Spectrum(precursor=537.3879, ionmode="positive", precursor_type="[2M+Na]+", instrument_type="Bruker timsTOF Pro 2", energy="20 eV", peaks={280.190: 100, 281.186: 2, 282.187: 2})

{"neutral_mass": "257.1991", "formula": "C14H27NO3"}
